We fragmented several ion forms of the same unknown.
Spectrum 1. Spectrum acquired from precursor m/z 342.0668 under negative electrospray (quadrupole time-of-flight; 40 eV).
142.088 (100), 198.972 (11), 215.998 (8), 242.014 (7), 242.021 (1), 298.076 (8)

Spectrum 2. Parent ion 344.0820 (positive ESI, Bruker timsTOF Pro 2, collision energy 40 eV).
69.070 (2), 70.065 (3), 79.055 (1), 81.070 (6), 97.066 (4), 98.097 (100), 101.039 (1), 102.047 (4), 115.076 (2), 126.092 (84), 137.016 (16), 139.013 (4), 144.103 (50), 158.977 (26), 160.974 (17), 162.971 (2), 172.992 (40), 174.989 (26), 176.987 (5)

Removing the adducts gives 343.0741 from 342.0668 as [M-H]-; 343.0747 from 344.0820 as [M+H]+.
FORMULA: C16H19Cl2NO3
FRAGMENTS: from the [M-H]- precursor, 298.076 C15H18Cl2NO-, 242.014 C11H10Cl2NO-, 215.998 C9H8Cl2NO-, 198.972 C9H5Cl2O-, 142.088 C7H12NO2-
NAME: 1-[3-(3,4-dichlorophenyl)propanoyl]-6-methylpiperidine-3-carboxylic acid
SMILES: CC1CCC(C(=O)O)CN1C(=O)CCc1ccc(Cl)c(Cl)c1
